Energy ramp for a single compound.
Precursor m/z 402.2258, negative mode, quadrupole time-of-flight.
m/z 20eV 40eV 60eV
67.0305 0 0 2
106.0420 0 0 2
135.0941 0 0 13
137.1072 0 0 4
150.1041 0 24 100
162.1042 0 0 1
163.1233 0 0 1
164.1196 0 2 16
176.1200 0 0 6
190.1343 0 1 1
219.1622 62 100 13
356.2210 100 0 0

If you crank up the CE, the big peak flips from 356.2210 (C18H26N7O-) to 150.1041 (C8H12N3-).
- What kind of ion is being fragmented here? [M+HCOO]-
- Main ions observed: 356.2210 C18H26N7O-; 219.1622 C12H19N4-; 164.1196 C9H14N3-; 150.1041 C8H12N3-; 135.0941 C8H11N2-
- Anyone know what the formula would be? C18H27N7O
- What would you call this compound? N-[2-(1H-imidazol-1-yl)ethyl]-4-[6-methyl-2-(propan-2-yl)pyrimidin-4-yl]piperazine-1-carboxamide
- Can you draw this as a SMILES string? Cc1cc(N2CCN(C(=O)NCCn3ccnc3)CC2)nc(C(C)C)n1
